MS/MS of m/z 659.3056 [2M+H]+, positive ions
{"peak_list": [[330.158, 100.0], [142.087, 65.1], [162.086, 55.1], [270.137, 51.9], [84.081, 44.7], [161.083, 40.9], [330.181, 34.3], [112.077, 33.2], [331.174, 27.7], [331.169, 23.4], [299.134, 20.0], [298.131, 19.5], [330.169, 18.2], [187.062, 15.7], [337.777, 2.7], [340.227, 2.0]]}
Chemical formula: C16H19N5O3. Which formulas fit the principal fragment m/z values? 270.137 C14H16N5O+; 142.087 C7H12NO2+; 84.081 C5H10N+. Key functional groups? amide, methoxy, carbamate, benzene ring, piperidine. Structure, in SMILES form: COC(=O)N1CCCC(C(=O)Nc2cccc(-n3cnnc3)c2)C1. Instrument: Bruker timsTOF Pro 2. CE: 60 eV. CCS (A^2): 285.0.
